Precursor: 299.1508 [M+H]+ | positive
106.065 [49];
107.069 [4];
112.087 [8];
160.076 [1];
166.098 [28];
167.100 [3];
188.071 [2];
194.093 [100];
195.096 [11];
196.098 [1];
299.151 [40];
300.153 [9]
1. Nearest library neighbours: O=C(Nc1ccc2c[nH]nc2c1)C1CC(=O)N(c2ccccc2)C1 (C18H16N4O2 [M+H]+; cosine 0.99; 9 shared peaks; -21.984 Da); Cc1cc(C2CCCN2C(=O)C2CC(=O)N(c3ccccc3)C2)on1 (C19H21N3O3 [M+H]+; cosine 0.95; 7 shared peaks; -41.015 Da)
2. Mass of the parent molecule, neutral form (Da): 298.1430
3. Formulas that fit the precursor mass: C9H18N10S (-0.5 ppm), C16H18N4O2 (+1.8 ppm), C8H22N6O4S (+4.0 ppm), C12H24ClFN2O3 (-8.1 ppm); 28 CHNOPSFCl formulas within 10 ppm
4. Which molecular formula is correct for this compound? C16H18N4O2
5. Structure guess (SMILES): Cc1n[nH]c(C)c1NC(=O)C1CC(=O)N(c2ccccc2)C1
6. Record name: N-(3,5-dimethyl-1H-pyrazol-4-yl)-5-oxo-1-phenylpyrrolidine-3-carboxamide
7. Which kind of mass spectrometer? Bruker timsTOF Pro 2
8. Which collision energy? 20 eV
9. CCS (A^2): 175.4
